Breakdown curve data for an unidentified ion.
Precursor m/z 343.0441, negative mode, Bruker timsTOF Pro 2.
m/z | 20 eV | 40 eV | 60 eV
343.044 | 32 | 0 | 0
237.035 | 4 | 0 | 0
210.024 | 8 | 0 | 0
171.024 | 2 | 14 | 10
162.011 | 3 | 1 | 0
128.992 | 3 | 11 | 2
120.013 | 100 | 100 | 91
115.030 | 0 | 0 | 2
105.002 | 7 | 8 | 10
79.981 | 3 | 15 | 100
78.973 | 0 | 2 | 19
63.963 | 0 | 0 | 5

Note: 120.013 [C3H6NO2S-] is the top peak at low CE, replaced by 79.981 [H2NO2S-] once the energy is high.
1. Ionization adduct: [M-H]-
2. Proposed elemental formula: C13H14ClFN4O2S
3. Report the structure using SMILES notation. O=S(=O)(NCc1cn(Cc2cccc(Cl)c2F)nn1)C1CC1
